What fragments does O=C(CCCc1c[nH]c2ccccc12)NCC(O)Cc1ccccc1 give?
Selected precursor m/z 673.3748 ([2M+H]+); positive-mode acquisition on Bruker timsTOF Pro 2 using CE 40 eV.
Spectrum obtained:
strong (>30%): 152.108 186.093 337.192
